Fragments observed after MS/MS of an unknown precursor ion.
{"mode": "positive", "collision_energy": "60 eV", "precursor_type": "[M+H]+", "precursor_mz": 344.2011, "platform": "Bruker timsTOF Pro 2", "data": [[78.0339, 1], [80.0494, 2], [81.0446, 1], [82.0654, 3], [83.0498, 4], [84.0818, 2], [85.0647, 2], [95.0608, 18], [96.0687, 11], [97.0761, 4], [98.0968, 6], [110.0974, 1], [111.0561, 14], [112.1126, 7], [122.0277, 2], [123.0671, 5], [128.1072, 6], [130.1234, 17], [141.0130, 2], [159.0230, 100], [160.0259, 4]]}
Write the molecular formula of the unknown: C16H29N3O3S. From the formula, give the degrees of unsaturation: 4. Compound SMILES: CCN(CC1CCOC1)S(=O)(=O)c1c(C)nn(C(C)(C)C)c1C.
